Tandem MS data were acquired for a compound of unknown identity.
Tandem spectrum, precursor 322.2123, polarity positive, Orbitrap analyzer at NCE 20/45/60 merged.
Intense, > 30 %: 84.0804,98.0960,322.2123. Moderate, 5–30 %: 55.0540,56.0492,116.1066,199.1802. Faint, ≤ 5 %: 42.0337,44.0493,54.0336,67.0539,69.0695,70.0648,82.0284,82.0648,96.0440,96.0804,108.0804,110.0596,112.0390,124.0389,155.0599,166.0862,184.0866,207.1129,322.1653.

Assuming [M+H]+, what neutral mass results? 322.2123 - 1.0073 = 321.2050 Da.
For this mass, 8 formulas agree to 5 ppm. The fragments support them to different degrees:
C17H27N3O3 -0.7 ppm, 96%
C11H28N7O2P +2.5 ppm, 95%
C10H27N9OS -2.8 ppm, 90%
Formula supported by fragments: C17H27N3O3, -0.7 ppm, RDBE 6.
Working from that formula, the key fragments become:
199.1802 C11H23N2O+, loss of C6H5NO2
124.0389 C6H6NO2+, loss of C11H22N2O
116.1066 C6H14NO+, loss of C11H14N2O2
108.0804 C7H10N+, loss of C10H18N2O3
98.0960 C6H12N+, loss of C11H16N2O3
84.0804 C5H10N+, loss of C12H18N2O3; tetrahydropyridinium (piperidine type)
82.0284 C4H4NO+, loss of C13H24N2O2
56.0492 C3H6N+, loss of C14H22N2O3
55.0540 C4H7+, loss of C13H21N3O3
Putative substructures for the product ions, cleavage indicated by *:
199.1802 *N1CCC(OCCN2CCCC2)CC1
124.0389 *C(=O)Cc1cc(C)no1
116.1066 *OCCN1CCCC1
98.0960 *CCN1CCCC1
We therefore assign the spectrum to Cc1cc(CC(=O)N2CCC(OCCN3CCCC3)CC2)on1, a compound of formula C17H27N3O3.
